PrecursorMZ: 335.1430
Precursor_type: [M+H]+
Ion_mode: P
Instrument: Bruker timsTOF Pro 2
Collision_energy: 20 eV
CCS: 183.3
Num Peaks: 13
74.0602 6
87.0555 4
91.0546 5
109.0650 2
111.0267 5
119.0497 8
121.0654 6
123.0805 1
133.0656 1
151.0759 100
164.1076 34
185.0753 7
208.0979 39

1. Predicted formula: C17H22N2O3S
2. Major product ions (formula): 208.0979 C11H14NO3+, 185.0753 C8H13N2OS+, 164.1076 C10H14NO+, 151.0759 C9H11O2+, 121.0654 C8H9O+, 119.0497 C8H7O+, 111.0267 C6H7S+, 74.0602 C3H8NO+
3. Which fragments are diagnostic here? 91.0546 = benzyl/tropylium
4. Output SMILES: COc1ccc(C(CO)N(C)C(=O)NCc2ccc(C)s2)cc1
